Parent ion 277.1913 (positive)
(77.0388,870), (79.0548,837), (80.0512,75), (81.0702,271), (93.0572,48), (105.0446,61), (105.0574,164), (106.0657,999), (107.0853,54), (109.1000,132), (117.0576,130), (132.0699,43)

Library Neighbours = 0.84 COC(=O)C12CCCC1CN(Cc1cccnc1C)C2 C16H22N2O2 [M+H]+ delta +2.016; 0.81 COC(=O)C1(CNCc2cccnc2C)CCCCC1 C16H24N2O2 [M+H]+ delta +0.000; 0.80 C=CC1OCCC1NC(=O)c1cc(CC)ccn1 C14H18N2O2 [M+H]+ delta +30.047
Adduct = [M+H]+
Formula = C16H24N2O2
Fragments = 106.0657 C7H8N+, 105.0574 C7H7N+, 81.0702 C6H9+, 79.0548 C6H7+, 77.0388 C6H5+
Rdbe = 6
Smiles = CC1CCC(O)(CNC(=O)c2[nH]ccc2C2CC2)CC1
Instrument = Bruker timsTOF Pro 2
Collision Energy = 60 eV
Ccs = 165.6
